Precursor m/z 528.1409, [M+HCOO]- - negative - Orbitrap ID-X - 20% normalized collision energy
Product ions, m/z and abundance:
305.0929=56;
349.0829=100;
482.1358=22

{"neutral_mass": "483.1430", "candidate_formulas": "C27H21N3O6 (-0.7 ppm), C13H31Cl2N7O6S (-1.4 ppm), C20H26F4NO6P (-1.4 ppm); 163 CHNOPSFCl formulas within 5 ppm", "formula": "C27H21N3O6", "precursor_ion": "C28H22N3O8-", "groups": "amide; benzene ring; furan; pyrimidine", "smiles": "O=C(Cn1c(=O)n(Cc2ccc3c(c2)OCO3)c(=O)c2oc3ccccc3c21)NCc1ccccc1"}
